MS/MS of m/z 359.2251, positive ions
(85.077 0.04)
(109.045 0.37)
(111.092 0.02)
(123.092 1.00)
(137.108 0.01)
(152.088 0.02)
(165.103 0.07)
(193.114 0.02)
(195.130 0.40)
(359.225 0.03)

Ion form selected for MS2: [M+H]+
What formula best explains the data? C20H27FN4O
Write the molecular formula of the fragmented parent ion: C20H28FN4O+
Which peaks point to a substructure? 109.045 = fluorobenzyl
Suggested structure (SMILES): Cc1nn(C)c(C)c1CCC(=O)N1CCN(Cc2ccccc2F)CC1
Annotated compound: 1-{4-[(2-fluorophenyl)methyl]piperazin-1-yl}-3-(1,3,5-trimethyl-1H-pyrazol-4-yl)propan-1-one
MS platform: Bruker timsTOF Pro 2
Energy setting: 40 eV
CCS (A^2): 182.3
